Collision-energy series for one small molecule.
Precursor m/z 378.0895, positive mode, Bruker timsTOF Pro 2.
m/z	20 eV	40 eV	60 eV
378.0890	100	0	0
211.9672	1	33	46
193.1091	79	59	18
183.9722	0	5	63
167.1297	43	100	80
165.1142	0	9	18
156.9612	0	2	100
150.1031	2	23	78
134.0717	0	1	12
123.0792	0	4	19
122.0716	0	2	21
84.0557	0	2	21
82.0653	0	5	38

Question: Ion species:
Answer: [M+H]+
Question: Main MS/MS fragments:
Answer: 211.9672 C9H4Cl2NO+, 193.1091 C9H13N4O+, 183.9722 C8H4Cl2N+, 167.1297 C8H15N4+, 165.1142 C8H13N4+, 150.1031 C8H12N3+, 134.0717 C7H8N3+, 122.0716 C6H8N3+
Question: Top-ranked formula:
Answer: C17H17Cl2N5O
Question: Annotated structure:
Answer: c1(Cl)c(Cl)ccc2[nH]c(C(=O)N3CCC(c4nncn4C)CC3)cc12
